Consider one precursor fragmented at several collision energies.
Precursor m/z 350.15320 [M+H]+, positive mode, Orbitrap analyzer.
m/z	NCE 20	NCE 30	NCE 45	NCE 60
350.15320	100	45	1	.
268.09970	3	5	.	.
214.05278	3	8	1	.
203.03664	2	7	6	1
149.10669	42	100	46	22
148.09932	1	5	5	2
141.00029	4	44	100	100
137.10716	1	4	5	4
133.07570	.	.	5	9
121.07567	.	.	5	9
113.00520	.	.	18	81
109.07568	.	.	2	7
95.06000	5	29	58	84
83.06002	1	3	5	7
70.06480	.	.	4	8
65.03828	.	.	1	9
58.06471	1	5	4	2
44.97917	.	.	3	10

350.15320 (C17H24N3O3S+) rules the low-energy spectrum, and 141.00029 (C6H5O2S+) rules the high-energy one.
Peak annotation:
149.10669 C9H13N2+; 141.00029 C6H5O2S+; 113.00520 C5H5OS+; 95.06000 C5H7N2+
Which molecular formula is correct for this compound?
C17H23N3O3S
Proposed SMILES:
C(C)Oc1ccccc1S(=O)(=O)N1CCCC(c2cnn(C)c2)C1
